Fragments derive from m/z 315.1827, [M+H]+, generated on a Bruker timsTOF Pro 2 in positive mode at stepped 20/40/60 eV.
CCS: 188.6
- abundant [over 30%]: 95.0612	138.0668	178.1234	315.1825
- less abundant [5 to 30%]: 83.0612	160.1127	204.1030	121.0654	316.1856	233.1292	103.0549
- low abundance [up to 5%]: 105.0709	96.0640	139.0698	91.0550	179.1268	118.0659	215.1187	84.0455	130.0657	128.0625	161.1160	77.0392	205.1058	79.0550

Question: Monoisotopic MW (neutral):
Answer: 314.1743
Question: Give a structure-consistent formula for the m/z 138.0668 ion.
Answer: C6H8N3O+
Question: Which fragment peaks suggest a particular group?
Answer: 91.0550 = benzyl/tropylium
Question: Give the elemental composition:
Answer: C17H22N4O2
Question: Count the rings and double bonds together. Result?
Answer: 9
Question: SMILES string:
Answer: CC1CN(C(=O)NCc2cnn(C)c2)CC(c2ccccc2)O1
